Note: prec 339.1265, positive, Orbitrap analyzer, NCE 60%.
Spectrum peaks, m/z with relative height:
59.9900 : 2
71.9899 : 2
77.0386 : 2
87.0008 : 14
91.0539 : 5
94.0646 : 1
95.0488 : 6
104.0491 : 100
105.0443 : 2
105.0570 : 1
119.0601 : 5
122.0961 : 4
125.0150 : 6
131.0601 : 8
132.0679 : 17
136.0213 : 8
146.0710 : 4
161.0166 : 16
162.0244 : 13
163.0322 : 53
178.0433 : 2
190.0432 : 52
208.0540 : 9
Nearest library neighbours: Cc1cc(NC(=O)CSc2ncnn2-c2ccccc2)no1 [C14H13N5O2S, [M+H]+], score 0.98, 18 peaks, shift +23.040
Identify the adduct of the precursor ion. [M+H]+
Exact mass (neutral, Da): 338.1201
Based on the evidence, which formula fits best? C18H18N4OS
MS2 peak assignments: 190.0432 C9H8N3S+, 161.0166 C8H5N2S+, 146.0710 C8H8N3+, 136.0213 C7H6NS+, 122.0961 C8H12N+, 104.0491 C7H6N+, 91.0539 C7H7+
What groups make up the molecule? amide, thioether, benzene ring
In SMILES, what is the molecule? CCc1cccc(NC(=O)CSc2ncnn2-c2ccccc2)c1
Give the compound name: N-(3-ethylphenyl)-2-[(1-phenyl-1H-1,2,4-triazol-5-yl)sulfanyl]acetamide
